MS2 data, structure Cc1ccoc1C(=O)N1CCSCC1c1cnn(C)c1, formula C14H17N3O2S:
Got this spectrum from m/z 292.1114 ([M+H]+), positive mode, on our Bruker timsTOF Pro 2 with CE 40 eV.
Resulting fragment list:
m/z:83.0498 int:2 annotation:C5H7O+
m/z:83.0610 int:4 annotation:C4H7N2+
m/z:95.0610 int:10 annotation:C5H7N2+
m/z:105.0453 int:4 annotation:C6H5N2+
m/z:106.0529 int:14 annotation:C6H6N2+
m/z:109.0288 int:100 annotation:C6H5O2+
m/z:112.0221 int:9 annotation:C5H6NS+
m/z:113.0059 int:3 annotation:C5H5OS+
m/z:124.0097 int:3 annotation:C5H4N2S+
m/z:135.0921 int:2 annotation:C8H11N2+
m/z:139.0327 int:18 annotation:C6H7N2S+
m/z:152.0711 int:4 annotation:C8H10NO2+
m/z:163.0869 int:5 annotation:C9H11N2O+
m/z:184.0431 int:3 annotation:C8H10NO2S+
Collision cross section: 171.4
